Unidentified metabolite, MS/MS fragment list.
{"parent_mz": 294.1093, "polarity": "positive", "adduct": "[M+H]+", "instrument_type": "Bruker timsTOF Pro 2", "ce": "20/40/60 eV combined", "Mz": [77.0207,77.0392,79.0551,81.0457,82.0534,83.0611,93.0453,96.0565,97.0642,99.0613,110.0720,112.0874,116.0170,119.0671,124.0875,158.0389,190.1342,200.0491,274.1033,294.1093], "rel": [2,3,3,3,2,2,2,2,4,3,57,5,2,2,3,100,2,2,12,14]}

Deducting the [M+H]+ adduct from the precursor gives 294.1093 - 1.0073 = 293.1020 Da.
Against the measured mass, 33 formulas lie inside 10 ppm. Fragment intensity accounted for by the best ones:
C9H11F4N7 +2.8 ppm, 99%
C11H17F2N3O2S +3.6 ppm, 100%
C11H12FN7O2 -5.6 ppm, 98%
C8H13F2N7O3 -9.5 ppm, 98%
Scoring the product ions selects C11H17F2N3O2S (mass error +3.6 ppm, RDBE 4).
Candidate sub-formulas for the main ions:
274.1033 C11H17FN3O2S+, loss of hydrogen fluoride (FH)
112.0874 C5H10N3+, loss of C6H8F2O2S
Annotation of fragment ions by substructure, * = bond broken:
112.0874 *N(C)c1ccn(C)n1
The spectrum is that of 1-(2,2-difluoro-3,3-dimethylcyclopropyl)-N-methyl-N-(1-methyl-1H-pyrazol-3-yl)methanesulfonamide, C11H17F2N3O2S, SMILES CN(c1ccn(C)n1)S(=O)(=O)CC1C(C)(C)C1(F)F.
